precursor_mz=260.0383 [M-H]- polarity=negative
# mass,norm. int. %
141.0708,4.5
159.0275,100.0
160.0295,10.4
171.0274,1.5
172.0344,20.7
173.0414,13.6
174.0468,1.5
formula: C13H11NO3S
fragments: 159.0275 C10H7S-
smiles: O=C(O)CNC(=O)c1ccc(-c2ccccc2)s1
name: 2-[(5-phenylthiophen-2-yl)formamido]acetic acid
instrument: Bruker timsTOF Pro 2
collision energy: 40 eV
ccs: 176.7
